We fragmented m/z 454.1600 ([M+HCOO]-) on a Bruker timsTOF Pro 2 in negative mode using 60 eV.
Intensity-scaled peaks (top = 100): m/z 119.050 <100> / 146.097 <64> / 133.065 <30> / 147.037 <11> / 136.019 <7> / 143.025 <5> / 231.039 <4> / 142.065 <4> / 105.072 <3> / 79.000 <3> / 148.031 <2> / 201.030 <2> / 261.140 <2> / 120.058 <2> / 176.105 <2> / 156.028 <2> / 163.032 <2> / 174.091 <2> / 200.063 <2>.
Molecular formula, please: C20H22F3N3O3. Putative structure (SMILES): CC1(c2ccccc2)CN(C(=O)NCc2cccnc2OCC(F)(F)F)CCO1. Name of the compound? 2-methyl-2-phenyl-N-{[2-(2,2,2-trifluoroethoxy)pyridin-3-yl]methyl}morpholine-4-carboxamide.
